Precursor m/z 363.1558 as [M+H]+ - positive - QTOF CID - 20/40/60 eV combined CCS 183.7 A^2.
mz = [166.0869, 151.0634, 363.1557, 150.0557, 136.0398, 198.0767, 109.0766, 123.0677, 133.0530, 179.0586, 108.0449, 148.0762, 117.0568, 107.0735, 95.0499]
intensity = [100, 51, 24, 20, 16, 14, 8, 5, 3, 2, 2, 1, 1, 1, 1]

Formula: C18H22N2O6
Smiles: COc1ccc(N2CC(C(=O)N3CCCC3C(=O)O)CC2=O)c(OC)c1
